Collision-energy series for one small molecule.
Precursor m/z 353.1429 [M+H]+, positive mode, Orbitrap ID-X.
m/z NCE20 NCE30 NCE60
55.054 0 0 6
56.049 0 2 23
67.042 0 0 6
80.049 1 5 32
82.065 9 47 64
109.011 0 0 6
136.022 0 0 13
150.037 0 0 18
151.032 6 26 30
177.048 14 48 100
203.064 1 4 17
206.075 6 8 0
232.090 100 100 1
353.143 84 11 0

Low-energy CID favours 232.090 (C12H14N3S+), whereas high-energy CID favours 177.048 (C9H9N2S+).
{"formula": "C19H20N4OS", "smiles": "O=C(CN1CCN(c2nc3ccccc3s2)CC1)Nc1ccccc1"}
